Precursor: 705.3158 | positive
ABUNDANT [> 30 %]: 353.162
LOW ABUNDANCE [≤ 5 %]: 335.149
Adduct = [2M+H]+
Formula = C19H20N4O3
Instrument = Bruker timsTOF Pro 2
Collision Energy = 20 eV
Ccs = 255.0
